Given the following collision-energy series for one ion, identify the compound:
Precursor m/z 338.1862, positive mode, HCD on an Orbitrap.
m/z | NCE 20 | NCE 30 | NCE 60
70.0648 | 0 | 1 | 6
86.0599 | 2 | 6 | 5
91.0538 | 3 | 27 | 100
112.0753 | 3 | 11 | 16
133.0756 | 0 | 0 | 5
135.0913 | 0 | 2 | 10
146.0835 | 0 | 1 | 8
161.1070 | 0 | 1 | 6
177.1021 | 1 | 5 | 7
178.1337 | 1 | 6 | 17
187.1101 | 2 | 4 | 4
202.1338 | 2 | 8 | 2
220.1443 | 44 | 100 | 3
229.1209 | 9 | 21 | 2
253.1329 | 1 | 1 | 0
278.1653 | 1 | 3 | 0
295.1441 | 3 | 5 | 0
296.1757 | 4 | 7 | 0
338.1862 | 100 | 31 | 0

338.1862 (C20H24N3O2+) rules the low-energy spectrum, and 91.0538 (C7H7+) rules the high-energy one.
Which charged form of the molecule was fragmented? [M+H]+. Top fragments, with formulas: 220.1443 C12H18N3O+; 178.1337 C10H16N3+; 112.0753 C6H10NO+; 91.0538 C7H7+. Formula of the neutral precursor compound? C20H23N3O2. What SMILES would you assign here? CC(=O)N1CCN(c2ccccc2NC(=O)Cc2ccccc2)CC1.
